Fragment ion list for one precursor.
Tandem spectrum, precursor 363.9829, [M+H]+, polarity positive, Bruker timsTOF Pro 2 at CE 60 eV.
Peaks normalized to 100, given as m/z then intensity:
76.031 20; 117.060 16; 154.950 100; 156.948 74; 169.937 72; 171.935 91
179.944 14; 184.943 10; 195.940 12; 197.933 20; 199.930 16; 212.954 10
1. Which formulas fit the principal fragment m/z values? 212.954 C8H6BrO2+, 169.937 C6H3BrO+, 154.950 C6H4Br+
2. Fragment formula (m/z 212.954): C8H6BrO2+
3. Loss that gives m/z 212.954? C4H9NO3S
4. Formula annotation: C12H14BrNO5S
5. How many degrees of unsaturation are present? 6
6. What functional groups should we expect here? ester; methoxy; sulfonamide; benzene ring; morpholine; aryl bromide
7. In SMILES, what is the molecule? O=S(=O)(c1ccc(Br)cc1C(=O)OC)N1CCOCC1
